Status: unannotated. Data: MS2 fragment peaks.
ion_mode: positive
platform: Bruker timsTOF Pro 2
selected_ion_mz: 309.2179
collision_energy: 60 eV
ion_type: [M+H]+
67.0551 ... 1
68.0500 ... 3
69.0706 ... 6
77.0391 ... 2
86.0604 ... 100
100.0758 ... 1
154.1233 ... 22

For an [M+H]+ ion, the uncharged species has mass 309.2179 - 1.0073 = 308.2106 Da.
Accurate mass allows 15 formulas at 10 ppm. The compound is C17H28N2O3 (+2.0 ppm, 5 rings plus double bonds).
Peak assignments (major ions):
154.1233 C9H16NO+, loss of C8H13NO2
86.0604 C4H8NO+, loss of C13H21NO2
69.0706 C5H9+, loss of C12H20N2O3
Substructure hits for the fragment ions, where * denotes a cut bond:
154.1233 *C1COCCN1CC1CCC1
86.0604 *C1COCCN1*
69.0706 *CC1CCC1
Annotation: O1CCN(CC2CCC2)C(C(=O)NC2CC23CCOCC3)C1, C17H28N2O3
